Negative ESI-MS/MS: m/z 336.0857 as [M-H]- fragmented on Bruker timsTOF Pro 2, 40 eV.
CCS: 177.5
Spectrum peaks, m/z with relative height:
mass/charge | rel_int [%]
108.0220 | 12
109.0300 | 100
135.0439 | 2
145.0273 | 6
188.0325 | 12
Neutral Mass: 337.0926
Fragments: 188.0325 C8H5F3NO-; 145.0273 C7H4F3-; 109.0300 C6H5O2-; 108.0220 C6H4O2-
Formula: C17H14F3NO3
Groups: amide; benzene ring; trifluoromethyl
Smiles: O=C(NCC1COc2ccccc2O1)c1ccc(C(F)(F)F)cc1
